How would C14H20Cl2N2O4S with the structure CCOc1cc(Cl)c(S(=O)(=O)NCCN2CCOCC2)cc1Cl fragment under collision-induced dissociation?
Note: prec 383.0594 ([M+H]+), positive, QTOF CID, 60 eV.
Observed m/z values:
m/z, intensité
70.0650, 0.38
84.0805, 0.19
100.0758, 1.00
114.0919, 0.74
125.0155, 0.18
132.9609, 0.63
148.9565, 0.17
160.9561, 0.29
176.9513, 0.63
